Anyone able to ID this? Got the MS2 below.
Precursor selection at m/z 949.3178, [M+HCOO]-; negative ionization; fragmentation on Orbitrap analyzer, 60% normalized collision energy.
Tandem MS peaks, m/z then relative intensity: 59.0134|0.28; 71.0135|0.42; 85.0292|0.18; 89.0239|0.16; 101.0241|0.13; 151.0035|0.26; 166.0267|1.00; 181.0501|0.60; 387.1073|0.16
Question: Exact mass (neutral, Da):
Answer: 904.3212
Question: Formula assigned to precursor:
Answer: C41H57O25-
Question: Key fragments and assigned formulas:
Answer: 101.0241 C4H5O3-; 89.0239 C3H5O3-; 85.0292 C4H5O2-; 71.0135 C3H3O2-; 59.0134 C2H3O2-
Question: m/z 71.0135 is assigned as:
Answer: C3H3O2-
Question: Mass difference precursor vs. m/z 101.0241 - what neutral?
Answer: C37H52O22
Question: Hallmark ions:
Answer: 59.0134 = acetate or sugar cross-ring ion
Question: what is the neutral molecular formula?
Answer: C40H56O23
Question: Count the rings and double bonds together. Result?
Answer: 13
Question: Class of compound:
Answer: Lignans, neolignans and related compounds / Lignan glycosides
Question: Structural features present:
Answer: alcohol; methoxy; glycoside; benzene ring
Question: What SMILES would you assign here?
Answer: OCC1OC(OCC2OC(Oc3c(OC)cc(C4OCC5C(c6cc(OC)c(OC7OC(CO)C(O)C(O)C7O)c(OC)c6)OCC45)cc3OC)C(O)C(O)C2O)C(O)C(O)C1O
